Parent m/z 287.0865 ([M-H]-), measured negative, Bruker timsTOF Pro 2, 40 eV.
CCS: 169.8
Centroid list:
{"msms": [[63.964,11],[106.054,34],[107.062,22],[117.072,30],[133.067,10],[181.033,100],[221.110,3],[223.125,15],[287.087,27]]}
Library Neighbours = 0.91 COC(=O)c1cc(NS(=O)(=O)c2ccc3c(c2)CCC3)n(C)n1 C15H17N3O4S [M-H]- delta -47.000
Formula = C15H16N2O2S
Fragments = 181.033 C9H9O2S-; 117.072 C9H9-; 107.062 C6H7N2-; 106.054 C6H6N2-; 63.964 O2S-
Name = N-(3-methylpyridin-4-yl)-2,3-dihydro-1H-indene-5-sulfonamide
Smiles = Cc1cnccc1NS(=O)(=O)c1ccc2c(c1)CCC2
